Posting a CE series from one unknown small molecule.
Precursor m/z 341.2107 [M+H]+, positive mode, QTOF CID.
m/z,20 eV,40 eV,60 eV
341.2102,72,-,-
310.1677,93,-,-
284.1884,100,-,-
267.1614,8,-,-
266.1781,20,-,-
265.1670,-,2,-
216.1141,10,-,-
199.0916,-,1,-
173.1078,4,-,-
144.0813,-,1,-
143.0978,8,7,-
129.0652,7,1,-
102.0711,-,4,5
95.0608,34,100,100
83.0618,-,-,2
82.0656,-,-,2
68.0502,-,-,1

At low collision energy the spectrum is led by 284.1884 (C13H23FN5O+); at high energy, 95.0608 (C5H7N2+) takes over.
fragments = 310.1677 C14H21FN5O2+, 284.1884 C13H23FN5O+, 266.1781 C13H21FN5+, 216.1141 C9H15FN3O2+, 95.0608 C5H7N2+
formula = C15H25FN6O2
smiles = CNC(=O)NCCC(=O)NCC1CC(F)CN1Cc1ccnn1C
